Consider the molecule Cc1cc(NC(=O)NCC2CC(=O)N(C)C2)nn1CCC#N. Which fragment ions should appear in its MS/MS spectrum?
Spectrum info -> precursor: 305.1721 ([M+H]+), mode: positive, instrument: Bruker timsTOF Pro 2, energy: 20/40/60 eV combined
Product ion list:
151.0983:100[C7H11N4+] 98.0718:53[C4H8N3+] 129.1029:25[C6H13N2O+] 124.0511:16[C5H6N3O+] 177.0777:15[C8H9N4O+] 110.0718:14[C5H8N3+] 305.1725:7[C14H21N6O2+] 112.0764:6[C6H10NO+] 81.0450:4[C4H5N2+] 155.0820:3[C7H11N2O2+]
CCS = 164.7
